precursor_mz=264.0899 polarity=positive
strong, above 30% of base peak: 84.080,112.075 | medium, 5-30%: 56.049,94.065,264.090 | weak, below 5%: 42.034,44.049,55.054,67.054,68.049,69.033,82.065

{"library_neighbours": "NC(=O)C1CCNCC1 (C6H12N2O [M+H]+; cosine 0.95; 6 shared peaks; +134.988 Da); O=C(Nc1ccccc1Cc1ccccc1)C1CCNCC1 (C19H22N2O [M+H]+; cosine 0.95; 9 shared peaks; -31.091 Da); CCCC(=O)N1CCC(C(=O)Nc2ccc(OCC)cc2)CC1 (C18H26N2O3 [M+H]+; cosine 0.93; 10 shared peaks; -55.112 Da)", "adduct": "[M+H]+", "neutral_mass": "263.0825", "candidate_formulas": "C13H14ClN3O (+0.3 ppm), C6H13F4N5S (-0.6 ppm), C8H11F2N5O3 (-1.4 ppm), C7H15F2NO7 (+3.7 ppm); 11 CHNOPSFCl formulas within 5 ppm", "formula": "C13H14ClN3O", "precursor_ion": "C13H15ClN3O+", "smiles": "C1CNCCC1c1nc(-c2ccc(Cl)cc2)no1", "instrument": "Orbitrap ID-X", "collision_energy": "NCE 30"}
